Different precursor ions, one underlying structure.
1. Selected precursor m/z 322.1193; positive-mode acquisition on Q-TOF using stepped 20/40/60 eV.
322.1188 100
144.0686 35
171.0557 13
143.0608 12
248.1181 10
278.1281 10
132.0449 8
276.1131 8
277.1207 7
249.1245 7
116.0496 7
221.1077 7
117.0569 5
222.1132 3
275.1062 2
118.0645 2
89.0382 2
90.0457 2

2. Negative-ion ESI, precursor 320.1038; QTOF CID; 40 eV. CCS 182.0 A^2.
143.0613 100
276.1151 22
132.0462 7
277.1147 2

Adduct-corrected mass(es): 321.1120 from 322.1193 as [M+H]+, 321.1111 from 320.1038 as [M-H]-.
{"formula": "C18H15N3O3", "fragments": "from the [M+H]+ precursor, 278.1281 C17H16N3O+; 248.1181 C16H14N3+; 171.0557 C10H7N2O+; 144.0686 C9H8N2+; 143.0608 C9H7N2+", "smiles": "c1ccc(NC(=O)c2ccc(-n3ccnc3)cc2)cc1CC(=O)O"}
